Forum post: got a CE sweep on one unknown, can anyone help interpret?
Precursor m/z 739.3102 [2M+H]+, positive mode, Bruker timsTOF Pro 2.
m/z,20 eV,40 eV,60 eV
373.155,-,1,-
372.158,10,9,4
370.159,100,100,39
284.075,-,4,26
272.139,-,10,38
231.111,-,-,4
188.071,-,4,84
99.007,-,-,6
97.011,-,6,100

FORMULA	C20H23N3O2S
SMILES	O=C(c1cccc(N2CCCC2=O)c1)N1CCN(Cc2ccsc2)CC1
NAME	1-(3-{4-[(thiophen-3-yl)methyl]piperazine-1-carbonyl}phenyl)pyrrolidin-2-one
